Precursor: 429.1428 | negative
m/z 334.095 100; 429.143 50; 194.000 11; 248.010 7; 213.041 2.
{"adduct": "[M-H]-", "candidate_formulas": "C18H22ClF3N6O (+1.2 ppm), C19H23N6O4P (-4.1 ppm), C19H28Cl2N4O3 (-8.8 ppm); 211 CHNOPSFCl formulas within 10 ppm", "formula": "C18H22ClF3N6O", "precursor_ion": "C18H21ClF3N6O-", "smiles": "Cc1nc(CN2CCN(C(C)C(=O)Nc3ccc(Cl)c(C(F)(F)F)c3)CC2)n[nH]1", "instrument": "Bruker timsTOF Pro 2", "collision_energy": "20/40/60 eV combined", "ccs": "196.4"}
